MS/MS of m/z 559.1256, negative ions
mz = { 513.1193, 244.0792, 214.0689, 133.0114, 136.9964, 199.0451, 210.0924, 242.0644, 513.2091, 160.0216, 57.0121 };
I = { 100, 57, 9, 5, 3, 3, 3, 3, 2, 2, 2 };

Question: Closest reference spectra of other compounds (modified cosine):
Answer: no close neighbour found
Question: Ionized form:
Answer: [M+HCOO]-
Question: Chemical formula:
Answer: C25H21F3N4O3S
Question: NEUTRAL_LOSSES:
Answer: CH2O2 (formic acid from the adduct) to 513.1193
Question: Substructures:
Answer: amide, benzene ring, thiazole, trifluoromethyl
Question: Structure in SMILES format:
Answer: O=C(NCC1(c2nc(-c3ccccc3)cs2)CCOCC1)c1cccc(-c2noc(C(F)(F)F)n2)c1
Question: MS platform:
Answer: Orbitrap ID-X
Question: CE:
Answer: NCE 15/20/60 merged
